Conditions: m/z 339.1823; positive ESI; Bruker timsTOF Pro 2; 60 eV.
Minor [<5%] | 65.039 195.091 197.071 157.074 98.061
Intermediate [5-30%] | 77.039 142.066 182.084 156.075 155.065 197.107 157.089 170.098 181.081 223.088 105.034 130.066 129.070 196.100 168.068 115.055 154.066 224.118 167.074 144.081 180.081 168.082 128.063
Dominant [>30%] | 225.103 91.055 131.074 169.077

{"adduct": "[M+H]+", "formula": "C19H22N4O2", "smiles": "Cc1ccc(-n2nc(C(=O)N3CCNC(=O)CC3)c3c2CCC3)cc1"}
